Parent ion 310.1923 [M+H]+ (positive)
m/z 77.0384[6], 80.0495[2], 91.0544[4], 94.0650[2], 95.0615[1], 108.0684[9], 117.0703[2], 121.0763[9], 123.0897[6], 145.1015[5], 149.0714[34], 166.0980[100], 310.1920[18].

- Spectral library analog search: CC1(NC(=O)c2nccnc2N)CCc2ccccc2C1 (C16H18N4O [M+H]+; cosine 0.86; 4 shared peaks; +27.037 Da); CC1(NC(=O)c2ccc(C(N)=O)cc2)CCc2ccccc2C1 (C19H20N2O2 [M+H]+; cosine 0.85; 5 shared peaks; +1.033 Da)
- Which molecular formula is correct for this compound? C19H23N3O
- Label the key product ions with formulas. 166.0980 C8H12N3O+, 149.0714 C8H9N2O+, 145.1015 C11H13+, 121.0763 C7H9N2+, 108.0684 C6H8N2+, 91.0544 C7H7+, 77.0384 C6H5+
- Proposed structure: CCc1nnc(C)cc1C(=O)NC1(C)CCCc2ccccc21
- Instrument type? Bruker timsTOF Pro 2
- Collision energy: stepped 20/40/60 eV
- Collision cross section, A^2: 178.9
